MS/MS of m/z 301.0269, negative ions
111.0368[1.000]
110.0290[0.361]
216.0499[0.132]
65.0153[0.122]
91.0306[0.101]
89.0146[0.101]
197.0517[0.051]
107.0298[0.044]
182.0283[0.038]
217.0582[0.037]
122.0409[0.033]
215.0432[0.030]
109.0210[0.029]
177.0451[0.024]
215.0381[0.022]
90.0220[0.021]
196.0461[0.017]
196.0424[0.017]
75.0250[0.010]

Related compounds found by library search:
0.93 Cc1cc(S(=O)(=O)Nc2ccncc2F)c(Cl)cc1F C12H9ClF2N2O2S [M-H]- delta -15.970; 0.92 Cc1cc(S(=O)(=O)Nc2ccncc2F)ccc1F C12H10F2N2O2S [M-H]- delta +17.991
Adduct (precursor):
[M-H]-
Which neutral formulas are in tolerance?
C16H11ClO4 (-1.4 ppm), C12H9F3N2O2S (+1.6 ppm), C12H7ClN6O2 (+7.5 ppm), C9H13F3N2O2S2 (-9.5 ppm); 71 CHNOPSFCl formulas within 10 ppm
Give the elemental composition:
C12H9F3N2O2S
What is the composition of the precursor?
C12H8F3N2O2S-
Product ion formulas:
111.0368 C5H4FN2-; 107.0298 C7H4F-; 91.0306 C5H3N2-; 89.0146 C5HN2-
Neutral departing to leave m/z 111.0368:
C7H4F2O2S
Please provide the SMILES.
Cc1cc(S(=O)(=O)Nc2ccncc2F)c(F)cc1F
Which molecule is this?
2,4-difluoro-N-(3-fluoropyridin-4-yl)-5-methylbenzene-1-sulfonamide
Instrument:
Bruker timsTOF Pro 2
Energy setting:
60 eV
CCS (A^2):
158.6
